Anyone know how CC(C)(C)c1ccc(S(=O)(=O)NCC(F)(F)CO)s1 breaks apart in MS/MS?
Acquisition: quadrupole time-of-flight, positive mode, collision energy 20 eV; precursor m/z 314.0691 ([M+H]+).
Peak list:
203.0198 / 100 "C8H11O2S2+"
127.0579 / 7 "C7H11S+"
94.0461 / 5 "C3H6F2N+"
139.0582 / 2 "C8H11S+"
Collision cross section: 180.6
